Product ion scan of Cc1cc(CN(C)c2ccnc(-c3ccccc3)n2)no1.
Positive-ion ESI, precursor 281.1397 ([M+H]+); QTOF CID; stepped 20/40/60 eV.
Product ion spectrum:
281.141|100.0
225.114|3.2
199.111|11.6
198.103|6.2
186.103|9.1
184.087|36.2
156.068|16.3
155.061|15.5
129.058|7.3
128.050|2.6
104.050|4.8
96.045|7.5
CCS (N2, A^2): 167.4
